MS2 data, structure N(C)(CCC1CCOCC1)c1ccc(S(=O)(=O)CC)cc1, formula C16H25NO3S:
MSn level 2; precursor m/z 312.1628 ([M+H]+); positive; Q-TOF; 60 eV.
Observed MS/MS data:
over 30%: 154.0328 [C7H8NOS+] 122.0607 120.0814 [C8H10N+] 119.0730 [C8H9N+] 113.0965 [C7H13O+] 107.0732 [C7H9N+] 106.0660 [C7H8N+] 92.0498 84.0808 [C5H10N+] 82.0290 67.0544 [C5H7+]. 5 to 30%: 156.0125 118.0652 [C8H8N+] 108.0445 105.0579 [C7H7N+] 95.0861 [C7H11+] 79.0545 [C6H7+] 77.0389 [C6H5+] 69.0705 [C5H9+].
Ion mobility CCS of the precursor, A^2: 178.0
